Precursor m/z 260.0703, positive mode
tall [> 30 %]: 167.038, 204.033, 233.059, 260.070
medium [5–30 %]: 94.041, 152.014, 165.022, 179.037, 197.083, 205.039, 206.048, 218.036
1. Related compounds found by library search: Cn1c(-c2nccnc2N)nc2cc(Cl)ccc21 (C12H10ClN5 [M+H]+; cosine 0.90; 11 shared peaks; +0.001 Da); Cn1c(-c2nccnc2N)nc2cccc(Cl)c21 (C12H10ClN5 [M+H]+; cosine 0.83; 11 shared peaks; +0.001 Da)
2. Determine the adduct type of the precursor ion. [M+H]+
3. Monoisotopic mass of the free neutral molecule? 259.0625
4. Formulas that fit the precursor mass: C17H9NO2 (-1.2 ppm), C12H10ClN5 (+2.1 ppm), C6H11F2N3O6 (+5.5 ppm); 34 CHNOPSFCl formulas within 10 ppm
5. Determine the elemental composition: C12H10ClN5
6. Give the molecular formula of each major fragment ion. 167.038 C8H8ClN2+; 165.022 C8H6ClN2+; 152.014 C7H5ClN2+; 94.041 C4H4N3+
7. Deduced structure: c12ccc(Cl)cc1n(C)c(-c1nccnc1N)n2
8. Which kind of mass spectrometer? Bruker timsTOF Pro 2
9. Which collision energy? 40 eV
10. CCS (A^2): 157.2
